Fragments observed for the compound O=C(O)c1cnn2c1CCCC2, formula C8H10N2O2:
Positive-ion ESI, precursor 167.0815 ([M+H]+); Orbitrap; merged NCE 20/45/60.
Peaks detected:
42.0337 62
54.0336 23
69.0444 175 C3H5N2+
81.0444 221 C4H5N2+
94.0648 77
97.0394 35 C4H5N2O+
99.0550 50 C4H7N2O+
121.0758 142 C7H9N2+
123.0915 93 C7H11N2+
125.0343 186 C5H5N2O2+
149.0708 78 C8H9N2O+
167.0816 999 C8H11N2O2+
